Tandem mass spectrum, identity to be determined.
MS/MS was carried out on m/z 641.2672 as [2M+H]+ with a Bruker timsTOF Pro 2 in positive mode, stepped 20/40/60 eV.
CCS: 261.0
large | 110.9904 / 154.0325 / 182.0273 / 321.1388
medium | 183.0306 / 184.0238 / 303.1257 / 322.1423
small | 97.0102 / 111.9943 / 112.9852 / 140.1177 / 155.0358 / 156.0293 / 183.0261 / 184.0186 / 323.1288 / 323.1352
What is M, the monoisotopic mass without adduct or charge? 320.1307. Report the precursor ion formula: C30H41N8O4S2+. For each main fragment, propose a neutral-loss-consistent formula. 182.0273 C8H8NO2S+, 154.0325 C7H8NOS+, 110.9904 C5H3OS+. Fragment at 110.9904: C5H3OS+. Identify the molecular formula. C15H20N4O2S. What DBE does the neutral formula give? 8. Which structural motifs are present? amide; thiophene; pyrazole. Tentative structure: CN(CC(=O)Nc1cc(C(C)(C)C)n[nH]1)C(=O)c1cccs1. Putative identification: N-(3-tert-butyl-1H-pyrazol-5-yl)-2-[N-methyl-1-(thiophen-2-yl)formamido]acetamide.
